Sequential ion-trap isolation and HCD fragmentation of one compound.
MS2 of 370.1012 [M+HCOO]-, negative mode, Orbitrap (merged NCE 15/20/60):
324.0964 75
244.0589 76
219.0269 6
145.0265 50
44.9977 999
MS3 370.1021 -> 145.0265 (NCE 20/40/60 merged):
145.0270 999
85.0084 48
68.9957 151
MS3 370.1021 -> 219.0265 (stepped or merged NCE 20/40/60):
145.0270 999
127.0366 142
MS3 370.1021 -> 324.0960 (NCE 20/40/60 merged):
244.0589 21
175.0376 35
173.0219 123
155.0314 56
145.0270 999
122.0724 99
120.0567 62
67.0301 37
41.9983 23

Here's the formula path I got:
C16H15F3N3O4- -(C9H11N3O4)-> C7H4F3-
C16H15F3N3O4- -(CH2O2)-> C15H13F3N3O2-
Q: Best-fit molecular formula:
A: C15H14F3N3O2
Q: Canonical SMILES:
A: O=C(C(O)c1cccc(C(F)(F)F)c1)N1CCn2ccnc2C1
